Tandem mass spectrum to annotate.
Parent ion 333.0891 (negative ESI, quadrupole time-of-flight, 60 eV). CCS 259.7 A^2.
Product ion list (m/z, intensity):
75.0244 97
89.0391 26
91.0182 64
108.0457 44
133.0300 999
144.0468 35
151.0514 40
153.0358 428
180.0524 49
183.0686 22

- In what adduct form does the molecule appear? [M-H]-
- what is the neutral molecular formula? C16H15FN2O5
- Contained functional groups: ester; amide; imide; methoxy; benzene ring; aryl fluoride
- SMILES: COC(=O)c1ccc(C(=O)N(C2CC2)C2CC(=O)NC2=O)c(F)c1
